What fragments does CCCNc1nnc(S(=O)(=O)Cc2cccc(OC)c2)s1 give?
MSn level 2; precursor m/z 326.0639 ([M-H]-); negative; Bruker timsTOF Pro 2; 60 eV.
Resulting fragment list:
106.0426 100
63.9638 87
83.0615 15
121.0647 11
CCS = 168.9
